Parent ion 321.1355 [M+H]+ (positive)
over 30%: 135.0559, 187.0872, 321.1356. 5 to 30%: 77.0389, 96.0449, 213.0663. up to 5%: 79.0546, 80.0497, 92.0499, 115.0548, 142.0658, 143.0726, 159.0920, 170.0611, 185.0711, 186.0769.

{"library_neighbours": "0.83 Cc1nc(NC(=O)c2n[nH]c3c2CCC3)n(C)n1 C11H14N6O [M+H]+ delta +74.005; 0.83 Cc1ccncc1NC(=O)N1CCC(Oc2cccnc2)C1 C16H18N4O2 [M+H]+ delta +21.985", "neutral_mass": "320.1273", "formula": "C18H16N4O2", "diagnostic_ions": "77.0389 = phenyl", "smiles": "O=C(Nc1cccc(Oc2ccncc2)c1)c1cc(C2CC2)[nH]n1", "instrument": "Bruker timsTOF Pro 2", "collision_energy": "stepped 20/40/60 eV", "ccs": "187.9"}
